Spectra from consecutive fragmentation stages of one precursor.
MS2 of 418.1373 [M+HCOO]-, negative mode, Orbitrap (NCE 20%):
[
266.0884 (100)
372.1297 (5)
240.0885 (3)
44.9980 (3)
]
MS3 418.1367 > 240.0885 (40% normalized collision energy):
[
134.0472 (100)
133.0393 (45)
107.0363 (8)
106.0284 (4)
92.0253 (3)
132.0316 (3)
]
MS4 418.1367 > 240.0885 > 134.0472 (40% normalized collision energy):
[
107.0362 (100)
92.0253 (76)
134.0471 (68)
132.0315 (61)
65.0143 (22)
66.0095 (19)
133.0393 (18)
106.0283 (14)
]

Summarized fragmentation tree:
C18H20N5O7- -(C6H10O6)-> C12H10N5O- -(C7H6O)-> C5H4N5-
- Molecular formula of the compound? C17H19N5O5
- Into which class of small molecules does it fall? Purine nucleosides
- Pathway, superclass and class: Carbohydrates > Nucleosides > Purine nucleos(t)ides
- Structure, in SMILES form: OCC1OC(n2cnc3c(NCc4ccc(O)cc4)ncnc32)C(O)C1O
- Name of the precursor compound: N6-(4-Hydroxybenzyl)-adenosine
- What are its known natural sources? Solanum lycopersicum, Gastrodia elata
